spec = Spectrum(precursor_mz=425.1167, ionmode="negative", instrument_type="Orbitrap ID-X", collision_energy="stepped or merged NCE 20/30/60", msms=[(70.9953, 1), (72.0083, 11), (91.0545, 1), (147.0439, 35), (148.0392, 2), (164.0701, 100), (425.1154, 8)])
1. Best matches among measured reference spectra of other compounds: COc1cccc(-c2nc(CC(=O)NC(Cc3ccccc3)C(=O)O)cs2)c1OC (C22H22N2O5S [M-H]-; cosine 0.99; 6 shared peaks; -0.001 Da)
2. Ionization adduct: [M-H]-
3. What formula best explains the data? C22H22N2O5S
4. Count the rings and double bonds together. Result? 13
5. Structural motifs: carboxylic acid, amide, methoxy, benzene ring, thiazole
6. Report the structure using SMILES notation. COc1ccc(-c2nc(CC(=O)NC(Cc3ccccc3)C(=O)O)cs2)cc1OC
